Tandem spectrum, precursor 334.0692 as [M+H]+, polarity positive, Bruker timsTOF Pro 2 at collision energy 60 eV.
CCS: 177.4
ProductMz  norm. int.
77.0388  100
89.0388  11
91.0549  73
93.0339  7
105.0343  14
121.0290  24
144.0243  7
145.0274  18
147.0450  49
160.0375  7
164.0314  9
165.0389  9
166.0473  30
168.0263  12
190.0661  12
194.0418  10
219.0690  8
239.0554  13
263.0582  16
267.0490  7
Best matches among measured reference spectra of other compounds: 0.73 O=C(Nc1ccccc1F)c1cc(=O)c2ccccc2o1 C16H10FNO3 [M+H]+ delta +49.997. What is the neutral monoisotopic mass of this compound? 333.0613. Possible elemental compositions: C9H12ClF4N5O2 (+1.1 ppm), C14H11F4NO4 (-1.5 ppm), C17H10F3NO3 (+1.9 ppm), C8H17Cl2N5O5 (+3.8 ppm), C9H9F2N7O5 (-4.2 ppm); 86 CHNOPSFCl formulas within 10 ppm. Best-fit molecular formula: C17H10F3NO3. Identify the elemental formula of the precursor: C17H11F3NO3+. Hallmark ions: 77.0388 = phenyl. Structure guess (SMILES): O=C(Nc1cccc(C(F)(F)F)c1)c1cc(=O)c2ccccc2o1.
